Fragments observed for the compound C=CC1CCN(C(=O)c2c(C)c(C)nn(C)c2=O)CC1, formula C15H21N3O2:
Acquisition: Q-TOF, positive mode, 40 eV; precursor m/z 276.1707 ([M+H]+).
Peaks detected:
> 30 %:
165.0667	136.0400
5–30 %:
108.0446	137.0717	80.0501
≤ 5 %:
92.0506
CCS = 162.8
